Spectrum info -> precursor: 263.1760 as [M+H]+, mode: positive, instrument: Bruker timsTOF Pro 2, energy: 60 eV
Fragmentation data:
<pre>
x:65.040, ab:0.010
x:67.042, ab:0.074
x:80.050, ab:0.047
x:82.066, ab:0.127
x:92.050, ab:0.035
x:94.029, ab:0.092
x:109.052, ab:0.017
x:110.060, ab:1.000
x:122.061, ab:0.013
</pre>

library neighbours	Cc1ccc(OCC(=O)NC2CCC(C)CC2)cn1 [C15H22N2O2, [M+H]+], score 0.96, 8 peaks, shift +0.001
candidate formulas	C8H22N8S (-0.3 ppm), C12H23FN2O3 (-2.1 ppm), C15H22N2O2 (+2.3 ppm), C14H27ClO2 (-4.7 ppm), C8H19FN8O (+8.2 ppm); 7 CHNOPSFCl formulas within 10 ppm
formula	C15H22N2O2
fragments	110.060 C6H8NO+; 94.029 C5H4NO+; 82.066 C5H8N+; 80.050 C5H6N+; 67.042 C4H5N+
smiles	c1cc(OCC(=O)NC2CCCCCC2)cnc1C
name	N-cycloheptyl-2-[(6-methylpyridin-3-yl)oxy]acetamide
